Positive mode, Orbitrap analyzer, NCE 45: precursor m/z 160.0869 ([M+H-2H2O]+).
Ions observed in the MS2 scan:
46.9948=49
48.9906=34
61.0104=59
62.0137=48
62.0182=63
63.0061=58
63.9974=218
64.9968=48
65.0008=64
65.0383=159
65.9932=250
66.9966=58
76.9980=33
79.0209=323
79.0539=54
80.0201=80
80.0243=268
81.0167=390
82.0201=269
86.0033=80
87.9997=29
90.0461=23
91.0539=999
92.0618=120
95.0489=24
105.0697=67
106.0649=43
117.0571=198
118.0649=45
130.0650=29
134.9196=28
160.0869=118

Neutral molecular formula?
C9H13N3O2
2D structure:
O=C(O)c1cn(C2CCCCC2)nn1
State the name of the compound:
1-cyclohexyl-1H-1,2,3-triazole-4-carboxylic acid
